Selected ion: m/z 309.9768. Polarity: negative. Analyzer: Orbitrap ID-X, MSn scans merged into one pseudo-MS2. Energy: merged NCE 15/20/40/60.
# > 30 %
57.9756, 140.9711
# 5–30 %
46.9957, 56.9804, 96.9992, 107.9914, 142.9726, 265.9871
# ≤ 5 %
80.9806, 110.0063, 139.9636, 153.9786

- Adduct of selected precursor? [M-H]-
- What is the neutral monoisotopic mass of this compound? 310.9841
- Which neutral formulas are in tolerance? C13H10ClNO2S2 (-0.2 ppm), C11H6NO8P (+3.1 ppm), C13H5Cl2F2N3 (+3.9 ppm); 37 CHNOPSFCl formulas within 5 ppm
- What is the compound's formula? C13H10ClNO2S2
- What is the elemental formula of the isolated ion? C13H9ClNO2S2-
- Give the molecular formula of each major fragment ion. 265.9871 C12H9ClNS2-; 142.9726 C6H4ClS-; 140.9711 C5H3NS2-; 107.9914 C5H2NS-; 46.9957 CH3S-
- Proposed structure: O=C(O)CSc1cccnc1Sc1ccc(Cl)cc1
- Which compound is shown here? ({2-[(4-chlorophenyl)sulfanyl]-3-pyridinyl}sulfanyl)acetic acid
